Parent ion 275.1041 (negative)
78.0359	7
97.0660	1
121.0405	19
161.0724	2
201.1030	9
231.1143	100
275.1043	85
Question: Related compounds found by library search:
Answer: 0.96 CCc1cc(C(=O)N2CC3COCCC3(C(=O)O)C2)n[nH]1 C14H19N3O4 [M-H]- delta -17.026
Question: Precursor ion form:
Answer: [M-H]-
Question: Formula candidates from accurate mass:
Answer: C14H16N2O4 (+1.3 ppm), C11H20ClF3O2 (+3.6 ppm), C17H15F3 (-4.4 ppm), C9H17ClN6O2 (+4.4 ppm); 23 CHNOPSFCl formulas within 10 ppm
Question: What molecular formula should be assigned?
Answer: C14H16N2O4
Question: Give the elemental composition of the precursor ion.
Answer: C14H15N2O4-
Question: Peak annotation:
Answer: 231.1143 C13H15N2O2-; 201.1030 C12H13N2O-; 121.0405 C6H5N2O-; 78.0359 C5H4N-
Question: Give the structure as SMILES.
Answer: O=C(c1cccnc1)N1CC2COCCC2(C(=O)O)C1
Question: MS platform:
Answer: Bruker timsTOF Pro 2
Question: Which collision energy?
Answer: stepped 20/40/60 eV
Question: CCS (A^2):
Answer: 166.1
